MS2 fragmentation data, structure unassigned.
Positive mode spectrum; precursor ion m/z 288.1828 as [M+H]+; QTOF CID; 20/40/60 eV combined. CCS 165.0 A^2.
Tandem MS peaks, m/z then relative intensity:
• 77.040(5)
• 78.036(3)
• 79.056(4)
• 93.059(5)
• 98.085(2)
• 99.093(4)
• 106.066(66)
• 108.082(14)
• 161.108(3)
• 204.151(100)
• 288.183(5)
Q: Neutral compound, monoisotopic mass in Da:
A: 287.1746
Q: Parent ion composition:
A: C15H22N5O+
Q: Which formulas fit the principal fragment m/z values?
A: 204.151 C12H18N3+; 108.082 C7H10N+; 106.066 C7H8N+; 99.093 C5H11N2+; 93.059 C6H7N+; 77.040 C6H5+
Q: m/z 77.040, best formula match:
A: C6H5+
Q: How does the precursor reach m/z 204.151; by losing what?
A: C3H4N2O
Q: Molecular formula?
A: C15H21N5O
Q: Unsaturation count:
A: 8
Q: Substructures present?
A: tertiary amine, pyridine, piperazine
Q: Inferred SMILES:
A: Cc1noc(C2CN(Cc3cccnc3C)CCN2C)n1
Q: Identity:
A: 1-methyl-2-(3-methyl-1,2,4-oxadiazol-5-yl)-4-[(2-methylpyridin-3-yl)methyl]piperazine
